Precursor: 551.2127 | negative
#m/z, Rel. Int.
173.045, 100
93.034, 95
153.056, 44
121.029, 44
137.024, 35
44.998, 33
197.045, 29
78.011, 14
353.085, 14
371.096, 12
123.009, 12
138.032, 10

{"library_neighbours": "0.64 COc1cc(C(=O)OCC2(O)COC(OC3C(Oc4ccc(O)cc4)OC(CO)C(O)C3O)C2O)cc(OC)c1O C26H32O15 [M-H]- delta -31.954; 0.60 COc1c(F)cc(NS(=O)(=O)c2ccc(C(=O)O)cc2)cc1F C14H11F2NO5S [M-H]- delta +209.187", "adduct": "[M+HCOO]-", "candidate_formulas": "C26H34O10 (-1.4 ppm), C17H33F3N6O6S (+2.1 ppm), C33H28F2N2O (-4.9 ppm); 158 CHNOPSFCl formulas within 5 ppm", "formula": "C26H34O10", "groups": "alcohol; methoxy; glycoside; benzene ring", "smiles": "COc1cc(C2Oc3c(OC)cc(CCCO)cc3C2CO)ccc1OC1OC(C)C(O)C(O)C1O", "name": "Icariside E4", "reported_from": "Acer truncatum, Acer saccharum", "instrument": "Orbitrap ID-X, MSn scans merged into one pseudo-MS2", "collision_energy": "stepped or merged NCE 20/30/40/60"}
